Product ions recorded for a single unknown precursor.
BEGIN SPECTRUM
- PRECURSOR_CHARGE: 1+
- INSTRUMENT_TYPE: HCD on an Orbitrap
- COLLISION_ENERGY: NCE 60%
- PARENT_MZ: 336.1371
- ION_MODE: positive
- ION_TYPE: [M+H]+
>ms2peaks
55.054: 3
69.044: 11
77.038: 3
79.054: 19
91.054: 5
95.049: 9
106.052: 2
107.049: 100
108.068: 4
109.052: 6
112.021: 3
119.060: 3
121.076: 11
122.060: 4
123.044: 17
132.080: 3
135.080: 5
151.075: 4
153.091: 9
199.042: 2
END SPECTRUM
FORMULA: C16H21N3O3S
SMILES: CCOc1ccc(S(=O)(=O)N2CCCC2c2ncc[nH]2)c(C)c1
